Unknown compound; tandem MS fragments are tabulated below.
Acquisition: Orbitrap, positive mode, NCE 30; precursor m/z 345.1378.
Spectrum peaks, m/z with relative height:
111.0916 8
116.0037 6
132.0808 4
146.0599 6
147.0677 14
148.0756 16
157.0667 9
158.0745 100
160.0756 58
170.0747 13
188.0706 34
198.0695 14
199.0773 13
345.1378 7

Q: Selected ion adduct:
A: [M+H]+
Q: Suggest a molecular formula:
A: C17H20N4O2S
Q: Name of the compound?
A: N-(5-isobutyl-1,3,4-thiadiazol-2-yl)-2-[(1-methyl-1H-indol-4-yl)oxy]acetamide
Q: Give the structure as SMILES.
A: CC(C)Cc1nnc(NC(=O)COc2cccc3c2ccn3C)s1
